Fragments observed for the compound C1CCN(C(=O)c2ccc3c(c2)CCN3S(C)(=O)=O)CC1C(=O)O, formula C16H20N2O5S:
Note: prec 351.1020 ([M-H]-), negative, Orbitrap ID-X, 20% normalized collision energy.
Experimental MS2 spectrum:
228.1265;2 (C14H16N2O-)|272.1162;6 (C15H16N2O3-)|273.1244;4 (C15H17N2O3-)|
287.1407;2|307.1121;24 (C15H19N2O3S-)|351.1019;100 (C16H19N2O5S-)
